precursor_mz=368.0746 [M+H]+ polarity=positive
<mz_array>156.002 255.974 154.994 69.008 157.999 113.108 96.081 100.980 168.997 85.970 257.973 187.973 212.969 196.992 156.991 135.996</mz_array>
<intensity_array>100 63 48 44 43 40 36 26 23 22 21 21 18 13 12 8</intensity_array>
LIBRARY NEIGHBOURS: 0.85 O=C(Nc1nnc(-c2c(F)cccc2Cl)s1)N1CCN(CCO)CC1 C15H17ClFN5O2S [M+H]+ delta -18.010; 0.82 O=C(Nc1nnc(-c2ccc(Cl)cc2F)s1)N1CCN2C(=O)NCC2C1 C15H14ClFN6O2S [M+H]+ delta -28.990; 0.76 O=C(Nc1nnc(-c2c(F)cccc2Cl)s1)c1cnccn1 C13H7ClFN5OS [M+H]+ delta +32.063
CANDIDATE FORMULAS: C15H15ClFN5OS (+0.9 ppm), C13H11F2N7O2S (+2.8 ppm), C13H14FN7OS2 (-3.3 ppm), C17H13ClF3N3O (-7.1 ppm), C11H17ClF3NO7 (+7.5 ppm); 132 CHNOPSFCl formulas within 10 ppm
FORMULA: C15H15ClFN5OS
FRAGMENTS: 255.974 C9H4ClFN3OS+, 113.108 C6H13N2+, 69.008 C2HN2O+
SMILES: O=C(Nc1nnc(-c2c(F)cccc2Cl)s1)N1CC2CCC1CN2
INSTRUMENT: Bruker timsTOF Pro 2
COLLISION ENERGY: 60 eV
CCS: 184.3
